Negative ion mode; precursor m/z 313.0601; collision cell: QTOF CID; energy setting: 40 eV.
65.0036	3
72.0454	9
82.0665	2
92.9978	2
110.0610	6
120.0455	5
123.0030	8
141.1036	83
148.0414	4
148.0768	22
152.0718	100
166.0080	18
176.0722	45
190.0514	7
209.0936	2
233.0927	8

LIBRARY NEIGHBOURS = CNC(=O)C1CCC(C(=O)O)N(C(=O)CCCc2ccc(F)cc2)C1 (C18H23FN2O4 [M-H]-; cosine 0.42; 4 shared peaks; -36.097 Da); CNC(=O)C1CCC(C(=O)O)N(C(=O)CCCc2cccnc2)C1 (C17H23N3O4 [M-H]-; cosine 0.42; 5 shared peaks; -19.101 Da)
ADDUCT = [M-H]-
FORMULA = C13H15ClN2O5
SMILES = CNC(=O)C1CCC(C(=O)O)N(C(=O)c2ccc(Cl)o2)C1
